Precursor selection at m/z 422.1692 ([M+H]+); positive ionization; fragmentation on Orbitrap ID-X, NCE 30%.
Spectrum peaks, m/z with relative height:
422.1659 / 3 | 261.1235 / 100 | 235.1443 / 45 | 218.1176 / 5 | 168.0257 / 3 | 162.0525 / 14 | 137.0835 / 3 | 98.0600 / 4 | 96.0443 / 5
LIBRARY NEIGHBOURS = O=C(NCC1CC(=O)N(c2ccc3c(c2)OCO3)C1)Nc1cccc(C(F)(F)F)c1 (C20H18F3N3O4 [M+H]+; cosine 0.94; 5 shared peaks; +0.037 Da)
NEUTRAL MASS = 421.1613
FORMULA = C21H22F3N3O3
FRAGMENTS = 261.1235 C14H17N2O3+; 235.1443 C13H19N2O2+; 218.1176 C13H16NO2+; 162.0525 C7H7F3N+; 137.0835 C8H11NO+; 98.0600 C5H8NO+; 96.0443 C5H6NO+
RDBE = 11
SMILES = C1(CNC(=O)Nc2ccc(C(F)(F)F)cc2)CC(=O)N(c2ccc(OCC)cc2)C1
